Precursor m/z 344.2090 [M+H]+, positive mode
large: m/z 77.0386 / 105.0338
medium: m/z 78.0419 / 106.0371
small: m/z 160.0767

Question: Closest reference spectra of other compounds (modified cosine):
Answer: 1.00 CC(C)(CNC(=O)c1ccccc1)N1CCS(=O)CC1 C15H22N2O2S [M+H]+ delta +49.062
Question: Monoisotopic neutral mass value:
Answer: 343.2008
Question: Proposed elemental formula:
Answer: C18H25N5O2
Question: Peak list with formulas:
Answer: 105.0338 C7H5O+, 77.0386 C6H5+
Question: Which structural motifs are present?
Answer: amide, alcohol, benzene ring
Question: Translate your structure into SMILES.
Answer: CN(Cc1nnn(CC(O)CC2CCCC2)n1)C(=O)c1ccccc1
Question: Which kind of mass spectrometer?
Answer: Bruker timsTOF Pro 2
Question: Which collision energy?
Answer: 60 eV
Question: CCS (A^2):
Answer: 192.3
